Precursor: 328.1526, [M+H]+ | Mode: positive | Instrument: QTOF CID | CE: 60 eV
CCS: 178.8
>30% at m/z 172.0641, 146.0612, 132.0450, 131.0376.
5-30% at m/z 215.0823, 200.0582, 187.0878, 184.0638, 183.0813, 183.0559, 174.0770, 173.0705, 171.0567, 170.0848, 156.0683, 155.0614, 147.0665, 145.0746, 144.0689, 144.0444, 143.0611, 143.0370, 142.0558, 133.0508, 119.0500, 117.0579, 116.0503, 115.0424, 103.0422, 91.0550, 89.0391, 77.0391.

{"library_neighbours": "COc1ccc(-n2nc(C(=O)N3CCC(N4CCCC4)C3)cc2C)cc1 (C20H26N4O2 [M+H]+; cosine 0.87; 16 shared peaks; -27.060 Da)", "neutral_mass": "327.1444", "formula": "C15H17N7O2", "fragments": "171.0567 C10H7N2O+; 144.0689 C9H8N2+; 77.0391 C6H5+", "diagnostic_ions": "77.0391 = phenyl", "groups": "amide; methoxy; benzene ring; pyrazole", "smiles": "COc1ccc(-n2nc(C(=O)NCc3nnn(C)n3)cc2C)cc1", "name": "1-(4-methoxyphenyl)-5-methyl-N-[(2-methyl-2H-1,2,3,4-tetrazol-5-yl)methyl]-1H-pyrazole-3-carboxamide"}
